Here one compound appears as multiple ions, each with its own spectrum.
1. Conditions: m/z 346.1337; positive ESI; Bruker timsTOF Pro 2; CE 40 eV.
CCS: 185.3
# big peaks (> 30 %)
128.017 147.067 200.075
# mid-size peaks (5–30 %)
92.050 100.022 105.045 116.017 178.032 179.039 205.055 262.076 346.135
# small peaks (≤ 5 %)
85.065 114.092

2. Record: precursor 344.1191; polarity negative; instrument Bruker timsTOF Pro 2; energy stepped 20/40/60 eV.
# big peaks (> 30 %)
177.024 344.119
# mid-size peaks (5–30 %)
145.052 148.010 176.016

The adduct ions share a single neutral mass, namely 345.1264 from 346.1337 as [M+H]+; 345.1264 from 344.1191 as [M-H]-.
{"formula": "C16H19N5O2S", "fragments": "from the [M-H]- precursor, 177.024 C7H5N4S-; 145.052 C7H5N4-", "smiles": "O=C1C(Sc2n[nH]c(-c3ccccn3)n2)CCN1C1CCOCC1"}
